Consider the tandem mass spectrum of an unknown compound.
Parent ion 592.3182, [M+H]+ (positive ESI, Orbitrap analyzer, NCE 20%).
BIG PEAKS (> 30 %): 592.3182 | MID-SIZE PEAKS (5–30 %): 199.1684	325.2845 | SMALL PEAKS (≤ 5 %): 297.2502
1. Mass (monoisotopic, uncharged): 591.3106
2. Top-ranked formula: C32H44F3N3O2S
3. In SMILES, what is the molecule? CCCCCCCCCC(=O)OCCN1CCN(CCCN2c3ccccc3Sc3ccc(C(F)(F)F)cc32)CC1
4. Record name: Fluphenazine decanoate
